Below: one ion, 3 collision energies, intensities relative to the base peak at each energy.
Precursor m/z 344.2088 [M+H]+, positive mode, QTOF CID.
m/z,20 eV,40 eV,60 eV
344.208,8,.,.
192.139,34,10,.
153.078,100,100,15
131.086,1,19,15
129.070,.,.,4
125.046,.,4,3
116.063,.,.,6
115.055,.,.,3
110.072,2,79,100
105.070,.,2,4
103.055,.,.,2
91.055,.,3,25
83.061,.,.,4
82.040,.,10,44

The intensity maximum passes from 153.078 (C6H9N4O+) at low energy to 110.072 (C5H8N3+) at high energy.
Product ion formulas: 192.139 C12H18NO+, 153.078 C6H9N4O+, 131.086 C10H11+, 110.072 C5H8N3+, 91.055 C7H7+, 82.040 C3H4N3+
Give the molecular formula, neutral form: C18H25N5O2
In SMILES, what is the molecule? CCn1cnnc1CNC(=O)N1CCOC(CCc2ccccc2)C1
